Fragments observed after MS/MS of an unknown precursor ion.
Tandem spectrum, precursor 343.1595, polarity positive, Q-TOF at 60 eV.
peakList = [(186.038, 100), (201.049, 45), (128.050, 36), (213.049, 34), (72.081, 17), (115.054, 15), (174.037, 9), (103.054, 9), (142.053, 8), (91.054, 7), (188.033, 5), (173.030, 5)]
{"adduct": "[M+H]+", "formula": "C18H22N4OS", "smiles": "CC(C)NC(=O)CN(C)Cc1c(-c2ccccc2)nc2sccn12", "name": "2-[methyl({6-phenylimidazo[2,1-b][1,3]thiazol-5-yl}methyl)amino]-N-(propan-2-yl)acetamide"}
